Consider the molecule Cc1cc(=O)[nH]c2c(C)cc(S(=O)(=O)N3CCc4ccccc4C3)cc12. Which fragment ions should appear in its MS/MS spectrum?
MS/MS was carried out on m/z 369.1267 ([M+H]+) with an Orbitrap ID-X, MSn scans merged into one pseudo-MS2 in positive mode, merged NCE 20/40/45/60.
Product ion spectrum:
mid-size peaks [5-30%]:
89.0386 [C7H5+] 105.0699 [C8H9+] 115.0542 [C9H7+] 117.0573 [C8H7N+] 117.0699 [C9H9+] 128.0621 129.0698 144.0808 [C10H10N+] 154.0651 [C11H8N+] 156.0808 [C11H10N+] 160.0757 [C10H10NO+] 161.0834 162.0914 172.0758 [C11H10NO+] 205.0731
big peaks [30-100%]:
132.0807 [C9H10N+] 173.0835 [C11H11NO+] 174.0915 [C11H12NO+] 190.0863 369.1268 [C20H21N2O3S+]
